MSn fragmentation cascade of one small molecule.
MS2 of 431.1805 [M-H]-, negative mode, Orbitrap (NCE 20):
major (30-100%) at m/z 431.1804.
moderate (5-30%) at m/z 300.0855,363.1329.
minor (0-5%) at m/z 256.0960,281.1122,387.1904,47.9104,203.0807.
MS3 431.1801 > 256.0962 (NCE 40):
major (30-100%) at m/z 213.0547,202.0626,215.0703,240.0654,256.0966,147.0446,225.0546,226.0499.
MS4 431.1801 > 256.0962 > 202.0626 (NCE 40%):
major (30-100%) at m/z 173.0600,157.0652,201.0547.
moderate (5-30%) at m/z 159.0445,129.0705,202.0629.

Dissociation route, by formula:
C22H27N2O7- -(C7H13NO4)-> C15H14NO3- -(C3H4N)-> C12H10O3-
1. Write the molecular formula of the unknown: C22H28N2O7
2. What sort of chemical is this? Organic acids and derivatives / Carboxylic acids and derivatives
3. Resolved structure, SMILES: Cc1c(CCC(=O)NCC(=O)NC(CC(C)C)C(=O)O)c(=O)oc2c(C)c(O)ccc12
4. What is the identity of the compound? EiM07-28458
